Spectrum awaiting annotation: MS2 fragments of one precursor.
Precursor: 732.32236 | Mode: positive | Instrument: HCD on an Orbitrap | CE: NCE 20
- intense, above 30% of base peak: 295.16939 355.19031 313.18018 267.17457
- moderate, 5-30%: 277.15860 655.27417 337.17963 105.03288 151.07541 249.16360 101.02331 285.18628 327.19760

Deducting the [M+NH4]+ adduct from the precursor gives 732.32236 - 18.0338 = 714.2885 Da.
How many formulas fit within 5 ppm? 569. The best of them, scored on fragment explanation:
C35H48F2O11S 0.0 ppm, 96%
C31H39FN10O9 0.0 ppm, 96%
C37H46O14 -0.3 ppm, 95%
Tied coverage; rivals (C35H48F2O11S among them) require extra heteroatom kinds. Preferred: C37H46O14, -0.3 ppm, RDBE 15.
Interpretation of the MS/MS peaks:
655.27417 C35H43O12+, loss of C2H7NO2
151.07541 C9H11O2+, loss of C28H39NO12
105.03288 C7H5O+, loss of C30H45NO13; benzoyl
101.02331 C4H5O3+, loss of C33H45NO11
Substructure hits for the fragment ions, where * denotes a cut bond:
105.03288 *C(=O)c1ccccc1
101.02331 *C(=O)COC(C)=O
Output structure CC(=O)OCC(=O)OC1C2C(OC(=O)c3ccccc3)C(C)CC2(O)C(OC(C)=O)C2(C)C3CC(C)(C)C(=O)C3CC1(OC(C)=O)C2OC(C)=O, formula C37H46O14.
A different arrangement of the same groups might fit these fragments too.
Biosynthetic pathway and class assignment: Terpenoids; Diterpenoids; Segetane diterpenoids
